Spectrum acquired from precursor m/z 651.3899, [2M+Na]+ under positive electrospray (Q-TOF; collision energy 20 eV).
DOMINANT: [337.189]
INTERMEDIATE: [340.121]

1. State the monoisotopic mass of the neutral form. 314.1994
2. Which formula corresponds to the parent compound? C19H26N2O2
